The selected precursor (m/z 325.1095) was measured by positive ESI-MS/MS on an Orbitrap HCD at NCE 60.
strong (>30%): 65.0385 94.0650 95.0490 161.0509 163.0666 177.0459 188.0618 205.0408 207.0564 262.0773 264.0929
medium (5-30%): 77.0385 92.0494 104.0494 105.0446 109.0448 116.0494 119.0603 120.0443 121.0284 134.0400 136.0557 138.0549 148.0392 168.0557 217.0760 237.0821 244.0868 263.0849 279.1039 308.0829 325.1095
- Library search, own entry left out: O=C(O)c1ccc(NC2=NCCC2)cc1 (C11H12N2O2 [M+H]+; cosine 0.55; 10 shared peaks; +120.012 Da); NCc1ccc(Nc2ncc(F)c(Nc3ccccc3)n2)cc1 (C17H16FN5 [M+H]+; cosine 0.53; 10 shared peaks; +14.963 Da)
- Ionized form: [M+H]+
- Candidate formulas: C17H13FN4O2 (-0.1 ppm), C14H14F2N4O3 (-3.6 ppm), C16H17FO6 (+4.0 ppm); 34 CHNOPSFCl formulas within 5 ppm
- MolecularFormula: C17H13FN4O2
- Peak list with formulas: 308.0829 C17H11FN3O2+; 264.0929 C16H11FN3+; 263.0849 C16H10FN3+; 262.0773 C16H9FN3+; 244.0868 C16H10N3+; 188.0618 C10H7FN3+; 95.0490 C6H7O+; 94.0650 C6H8N+
- From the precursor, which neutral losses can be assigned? H3N (ammonia) to 308.0829
- Annotated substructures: carboxylic acid, aniline nitrogen, benzene ring, pyrimidine, aryl fluoride
- Suggested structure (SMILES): O=C(O)c1ccccc1Nc1nc(Nc2ccccc2)ncc1F
